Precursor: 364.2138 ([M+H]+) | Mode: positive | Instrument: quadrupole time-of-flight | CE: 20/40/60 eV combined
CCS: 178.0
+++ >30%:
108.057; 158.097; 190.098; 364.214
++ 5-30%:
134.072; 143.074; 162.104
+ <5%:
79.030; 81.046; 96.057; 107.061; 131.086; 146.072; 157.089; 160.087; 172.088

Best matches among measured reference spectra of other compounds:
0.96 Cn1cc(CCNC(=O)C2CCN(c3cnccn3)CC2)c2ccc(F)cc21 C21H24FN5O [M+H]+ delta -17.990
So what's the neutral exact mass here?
363.2059
Formulas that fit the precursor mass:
C18H34FNOS2 (-0.2 ppm), C21H25N5O (+1.7 ppm), C21H30FNOS (+9.1 ppm); 31 CHNOPSFCl formulas within 10 ppm
Which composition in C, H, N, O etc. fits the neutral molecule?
C21H25N5O
Main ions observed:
190.098 C10H12N3O+; 172.088 C10H10N3+; 162.104 C9H12N3+; 158.097 C11H12N+; 143.074 C10H9N+; 134.072 C7H8N3+; 108.057 C5H6N3+
Neutral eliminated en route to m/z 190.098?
C11H14N2
Which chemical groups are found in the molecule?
amide; benzene ring; indole; piperidine
Translate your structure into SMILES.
Cc1cccc2c(CCNC(=O)C3CCN(c4cnccn4)CC3)c[nH]c12
